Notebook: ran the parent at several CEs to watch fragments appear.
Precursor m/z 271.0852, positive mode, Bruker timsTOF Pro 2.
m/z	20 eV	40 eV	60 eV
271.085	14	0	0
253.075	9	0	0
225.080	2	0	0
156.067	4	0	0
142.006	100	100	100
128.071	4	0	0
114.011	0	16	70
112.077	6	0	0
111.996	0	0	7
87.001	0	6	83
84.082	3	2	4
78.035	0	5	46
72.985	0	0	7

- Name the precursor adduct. [M+H]+
- List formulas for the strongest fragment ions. 142.006 C6H5ClNO+, 114.011 C5H5ClN+, 78.035 C5H4N+
- Top-ranked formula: C12H15ClN2O3
- Annotated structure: Cn1cc(Cl)cc1C(=O)N1CCCC(C(=O)O)C1
- Name: 1-(4-chloro-1-methyl-1H-pyrrole-2-carbonyl)piperidine-3-carboxylic acid
